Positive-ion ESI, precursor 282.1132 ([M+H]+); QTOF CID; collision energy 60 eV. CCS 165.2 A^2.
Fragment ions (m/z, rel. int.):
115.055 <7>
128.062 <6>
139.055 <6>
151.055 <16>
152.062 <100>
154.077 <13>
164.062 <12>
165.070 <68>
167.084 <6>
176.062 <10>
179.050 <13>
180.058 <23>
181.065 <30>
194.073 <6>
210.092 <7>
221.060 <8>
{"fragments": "181.065 C13H9O+, 180.058 C13H8O+, 179.050 C13H7O+, 165.070 C13H9+, 164.062 C13H8+", "formula": "C17H15NO3", "rdbe": "11", "groups": "amide, methoxy, benzene ring, furan", "smiles": "CNC(=O)c1cc2cccc(-c3ccccc3OC)c2o1"}
